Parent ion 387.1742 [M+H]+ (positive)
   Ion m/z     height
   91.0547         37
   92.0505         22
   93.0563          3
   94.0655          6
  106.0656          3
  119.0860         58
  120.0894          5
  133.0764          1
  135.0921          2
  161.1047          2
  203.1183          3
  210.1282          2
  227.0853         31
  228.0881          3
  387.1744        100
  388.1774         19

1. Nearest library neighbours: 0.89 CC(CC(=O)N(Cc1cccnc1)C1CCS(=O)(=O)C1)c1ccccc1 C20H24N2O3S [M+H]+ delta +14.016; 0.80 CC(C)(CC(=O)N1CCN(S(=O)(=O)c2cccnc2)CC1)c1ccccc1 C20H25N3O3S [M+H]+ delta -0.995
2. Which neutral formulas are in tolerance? C29H22O (-0.4 ppm), C21H26N2O3S (+1.3 ppm), C16H33Cl2N2O2P (+3.2 ppm), C15H28F2N2O5S (-4.6 ppm), C21H23FN2O4 (+7.1 ppm); 100 CHNOPSFCl formulas within 10 ppm
3. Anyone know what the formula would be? C21H26N2O3S
4. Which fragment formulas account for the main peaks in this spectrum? 203.1183 C12H15N2O+; 119.0860 C9H11+; 94.0655 C6H8N+; 92.0505 C6H6N+
5. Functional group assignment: amide, sulfone, benzene ring, pyridine
6. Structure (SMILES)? C1CC(N(Cc2cccnc2)C(=O)CC(C)(C)c2ccccc2)CS1(=O)=O
7. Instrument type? Bruker timsTOF Pro 2
8. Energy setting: 20/40/60 eV combined
9. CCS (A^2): 190.4
